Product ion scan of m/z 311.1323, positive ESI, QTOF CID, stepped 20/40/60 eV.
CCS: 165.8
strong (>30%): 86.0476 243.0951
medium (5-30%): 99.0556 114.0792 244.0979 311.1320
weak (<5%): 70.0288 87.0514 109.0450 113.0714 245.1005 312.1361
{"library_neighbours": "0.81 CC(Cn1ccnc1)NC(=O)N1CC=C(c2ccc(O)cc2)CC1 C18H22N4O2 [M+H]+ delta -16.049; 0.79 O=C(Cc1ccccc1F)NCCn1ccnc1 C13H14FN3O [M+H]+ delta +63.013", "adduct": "[M+H]+", "neutral_mass": "310.1241", "formula": "C14H16F2N4O2", "smiles": "O=C(NCCOc1ccc(F)cc1F)NCCn1ccnc1"}
